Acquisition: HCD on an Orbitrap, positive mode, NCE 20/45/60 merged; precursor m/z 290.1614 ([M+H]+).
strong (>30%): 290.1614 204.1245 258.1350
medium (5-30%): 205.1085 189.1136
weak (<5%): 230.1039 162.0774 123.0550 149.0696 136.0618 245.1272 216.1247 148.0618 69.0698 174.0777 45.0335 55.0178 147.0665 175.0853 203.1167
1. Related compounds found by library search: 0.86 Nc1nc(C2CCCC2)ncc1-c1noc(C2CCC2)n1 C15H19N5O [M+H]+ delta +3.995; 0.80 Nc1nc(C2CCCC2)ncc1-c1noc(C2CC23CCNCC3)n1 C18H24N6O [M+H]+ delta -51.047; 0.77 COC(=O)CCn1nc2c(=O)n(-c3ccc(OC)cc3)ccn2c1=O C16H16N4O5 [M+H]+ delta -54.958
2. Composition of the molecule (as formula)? C14H19N5O2
3. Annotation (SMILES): COCCc1nc(-c2cnc(C3CCCC3)nc2N)no1
